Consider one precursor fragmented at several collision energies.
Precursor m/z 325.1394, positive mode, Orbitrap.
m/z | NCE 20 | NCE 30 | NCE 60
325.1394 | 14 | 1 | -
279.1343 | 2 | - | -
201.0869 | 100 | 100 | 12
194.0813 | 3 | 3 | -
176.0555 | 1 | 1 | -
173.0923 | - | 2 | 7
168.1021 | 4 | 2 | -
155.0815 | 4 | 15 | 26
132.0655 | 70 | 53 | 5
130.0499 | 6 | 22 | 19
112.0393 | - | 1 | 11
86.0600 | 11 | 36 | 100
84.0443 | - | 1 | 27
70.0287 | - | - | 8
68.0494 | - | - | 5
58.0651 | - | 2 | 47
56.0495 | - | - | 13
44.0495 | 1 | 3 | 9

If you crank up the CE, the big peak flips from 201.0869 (C8H13N2O4+) to 86.0600 (C4H8NO+).
- Adduct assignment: [M+H]+
- Which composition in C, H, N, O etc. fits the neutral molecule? C15H20N2O6
- Write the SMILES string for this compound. COc1ccc(OCCNC(=O)N2CCOC(C(=O)O)C2)cc1
